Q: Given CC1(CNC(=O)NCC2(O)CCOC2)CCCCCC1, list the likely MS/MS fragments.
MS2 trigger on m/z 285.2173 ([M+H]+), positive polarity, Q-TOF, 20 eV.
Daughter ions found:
high: 100.076 [C5H10NO+], 118.087 [C5H12NO2+], 285.217 [C15H29N2O3+] | mid: 83.049 [C5H7O+], 267.207 [C15H27N2O2+] | low: 71.049 [C4H7O+], 142.159 [C9H20N+]
Ion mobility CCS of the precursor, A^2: 173.9
